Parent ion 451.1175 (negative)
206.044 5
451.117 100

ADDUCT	[M-H]-
FORMULA	C23H21ClN4O4
PRECURSOR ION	C23H20ClN4O4-
SMILES	COc1ccccc1CCNC(=O)c1cn(C)c2c(=O)n(-c3ccc(Cl)cc3)c(=O)[nH]c12
INSTRUMENT	Orbitrap ID-X
COLLISION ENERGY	20% (normalized)
